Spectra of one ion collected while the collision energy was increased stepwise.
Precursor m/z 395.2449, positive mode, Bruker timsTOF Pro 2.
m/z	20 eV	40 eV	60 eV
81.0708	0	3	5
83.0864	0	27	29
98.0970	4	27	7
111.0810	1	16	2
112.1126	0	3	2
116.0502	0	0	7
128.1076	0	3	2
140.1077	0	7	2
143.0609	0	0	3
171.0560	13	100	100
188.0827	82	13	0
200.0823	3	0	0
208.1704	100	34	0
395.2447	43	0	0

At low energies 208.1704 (C13H22NO+) dominates the spectrum; 171.0560 (C10H7N2O+) does so at high energies.
Adduct	[M+H]+
Formula	C23H30N4O2
Smiles	CC1CCC(C(=O)N2CCC(C)(NC(=O)c3cn(-c4ccccc4)cn3)CC2)C1
Name	N-[4-methyl-1-(3-methylcyclopentanecarbonyl)piperidin-4-yl]-1-phenyl-1H-imidazole-4-carboxamide
